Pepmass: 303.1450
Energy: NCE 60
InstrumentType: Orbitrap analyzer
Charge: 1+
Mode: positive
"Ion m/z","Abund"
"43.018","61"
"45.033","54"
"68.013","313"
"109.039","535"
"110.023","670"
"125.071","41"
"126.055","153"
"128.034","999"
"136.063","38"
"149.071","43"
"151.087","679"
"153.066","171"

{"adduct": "[M+H]+", "formula": "C15H18N4O3", "precursor_ion": "C15H19N4O3+", "groups": "amide, methoxy, pyridine, piperazine", "smiles": "Cc1ocnc1C(=O)N1CCN(c2cc(OC)ccn2)CC1"}
